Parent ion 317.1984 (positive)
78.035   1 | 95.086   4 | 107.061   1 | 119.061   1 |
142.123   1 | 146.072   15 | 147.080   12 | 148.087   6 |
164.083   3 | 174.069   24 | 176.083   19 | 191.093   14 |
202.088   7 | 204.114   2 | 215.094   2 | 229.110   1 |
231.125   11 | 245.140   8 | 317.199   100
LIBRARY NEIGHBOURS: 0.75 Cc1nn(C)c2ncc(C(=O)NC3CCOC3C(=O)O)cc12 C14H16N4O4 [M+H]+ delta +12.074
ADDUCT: [M+H]+
FORMULA: C17H24N4O2
SMILES: COC1C(C)C(NC(=O)c2cnc3c(c2)c(C)nn3C)C1(C)C
INSTRUMENT: Bruker timsTOF Pro 2
COLLISION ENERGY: 20/40/60 eV combined
CCS: 184.8
